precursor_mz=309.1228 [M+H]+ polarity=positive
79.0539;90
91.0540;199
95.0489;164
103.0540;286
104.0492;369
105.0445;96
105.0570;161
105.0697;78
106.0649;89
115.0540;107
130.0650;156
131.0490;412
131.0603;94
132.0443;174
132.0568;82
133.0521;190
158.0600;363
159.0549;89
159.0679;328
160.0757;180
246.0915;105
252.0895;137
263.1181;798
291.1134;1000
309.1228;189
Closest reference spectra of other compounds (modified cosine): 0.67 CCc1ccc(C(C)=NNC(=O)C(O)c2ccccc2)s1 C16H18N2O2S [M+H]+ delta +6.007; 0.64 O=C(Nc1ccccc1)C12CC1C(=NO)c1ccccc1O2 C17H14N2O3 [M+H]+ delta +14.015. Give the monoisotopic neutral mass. 308.1161. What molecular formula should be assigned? C18H16N2O3. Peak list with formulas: 291.1134 C18H15N2O2+, 263.1181 C17H15N2O+, 159.0679 C10H9NO+, 158.0600 C10H8NO+, 131.0490 C9H7O+, 104.0492 C7H6N+, 103.0540 C8H7+, 91.0540 C7H7+. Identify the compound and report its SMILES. c1(OCC#C)ccccc1C=NNC(=O)C(O)c1ccccc1. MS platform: Orbitrap ID-X. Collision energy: NCE 15/20/60 merged.
